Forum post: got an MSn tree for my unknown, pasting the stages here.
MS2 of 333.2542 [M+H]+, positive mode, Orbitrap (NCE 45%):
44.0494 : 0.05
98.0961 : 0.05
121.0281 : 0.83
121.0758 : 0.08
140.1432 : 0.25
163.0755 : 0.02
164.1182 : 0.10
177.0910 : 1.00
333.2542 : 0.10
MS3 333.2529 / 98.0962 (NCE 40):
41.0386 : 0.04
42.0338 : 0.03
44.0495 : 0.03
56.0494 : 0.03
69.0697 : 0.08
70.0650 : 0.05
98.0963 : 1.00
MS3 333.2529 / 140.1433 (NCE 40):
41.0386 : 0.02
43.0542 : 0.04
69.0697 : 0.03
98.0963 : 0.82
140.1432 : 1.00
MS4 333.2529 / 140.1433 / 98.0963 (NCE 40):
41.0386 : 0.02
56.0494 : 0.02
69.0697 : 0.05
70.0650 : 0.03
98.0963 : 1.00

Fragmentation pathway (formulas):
C20H33N2O2+, minus C14H21NO2 gives C6H12N+
C20H33N2O2+, minus C11H15NO2 gives C9H18N+, minus C3H6 gives C6H12N+
Empirical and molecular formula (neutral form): C20H32N2O2. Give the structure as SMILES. CCCCOc1ccc(C(=O)NCC2CCN(C(C)C)CC2)cc1.
